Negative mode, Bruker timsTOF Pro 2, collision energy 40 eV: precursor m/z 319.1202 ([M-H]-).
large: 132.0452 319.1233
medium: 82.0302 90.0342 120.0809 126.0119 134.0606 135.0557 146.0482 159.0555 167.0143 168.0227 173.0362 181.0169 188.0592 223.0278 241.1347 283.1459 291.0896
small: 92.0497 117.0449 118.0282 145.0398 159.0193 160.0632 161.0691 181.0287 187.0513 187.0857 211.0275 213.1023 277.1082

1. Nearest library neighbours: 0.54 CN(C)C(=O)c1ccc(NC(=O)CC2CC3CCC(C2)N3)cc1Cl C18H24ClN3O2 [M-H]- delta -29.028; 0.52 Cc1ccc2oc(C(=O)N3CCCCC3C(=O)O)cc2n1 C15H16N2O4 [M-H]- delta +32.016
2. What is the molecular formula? C17H21ClN2O2
3. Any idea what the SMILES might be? CC(=O)Nc1ccc(Cl)c(C(=O)NCCC2=CCCCC2)c1
